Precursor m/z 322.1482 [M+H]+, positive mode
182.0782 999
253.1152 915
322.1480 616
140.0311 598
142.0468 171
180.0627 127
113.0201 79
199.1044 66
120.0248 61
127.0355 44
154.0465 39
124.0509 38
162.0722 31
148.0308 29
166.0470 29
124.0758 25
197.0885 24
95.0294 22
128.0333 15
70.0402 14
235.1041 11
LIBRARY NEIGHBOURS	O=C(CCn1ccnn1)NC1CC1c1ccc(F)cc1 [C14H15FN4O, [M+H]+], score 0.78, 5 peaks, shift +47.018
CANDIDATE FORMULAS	C15H17F2N5O (+2.5 ppm), C14H22ClF2N3O (-3.2 ppm), C10H17F6N5 (+6.6 ppm); 30 CHNOPSFCl formulas within 10 ppm
FORMULA	C15H17F2N5O
FRAGMENTS	253.1152 C13H15F2N2O+, 182.0782 C10H10F2N+, 140.0311 C7H4F2N+
GROUPS	amide, aniline nitrogen, benzene ring, pyrrolidine, aryl fluoride
SMILES	c1ncn(CCC(=O)NC2CCN(c3ccc(F)cc3F)C2)n1
INSTRUMENT	Bruker timsTOF Pro 2
COLLISION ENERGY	stepped 20/40/60 eV
CCS	171.0
